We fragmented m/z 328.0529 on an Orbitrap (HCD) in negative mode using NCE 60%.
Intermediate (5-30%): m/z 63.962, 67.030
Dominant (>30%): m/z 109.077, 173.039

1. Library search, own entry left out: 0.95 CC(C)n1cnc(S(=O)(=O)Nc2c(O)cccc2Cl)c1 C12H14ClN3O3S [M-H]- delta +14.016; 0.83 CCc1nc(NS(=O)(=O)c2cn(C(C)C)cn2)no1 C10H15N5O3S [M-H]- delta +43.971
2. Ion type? [M-H]-
3. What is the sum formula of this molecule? C13H16ClN3O3S
4. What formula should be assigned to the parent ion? C13H15ClN3O3S-
5. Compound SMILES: COc1ccc(NS(=O)(=O)c2cn(C(C)C)cn2)cc1Cl
